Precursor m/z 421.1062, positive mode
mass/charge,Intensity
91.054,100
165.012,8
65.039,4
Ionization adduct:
[M+H]+
Assigned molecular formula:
C18H15F3N6OS
What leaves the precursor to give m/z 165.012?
C11H11F3N4
Diagnostic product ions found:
91.054 = benzyl/tropylium
Degree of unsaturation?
13
SMILES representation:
Cc1nn(Cc2ccccc2)c2sc(C(=O)NCc3nc(C(F)(F)F)n[nH]3)cc12
Instrument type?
Bruker timsTOF Pro 2
Collision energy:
60 eV
Collision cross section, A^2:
204.4
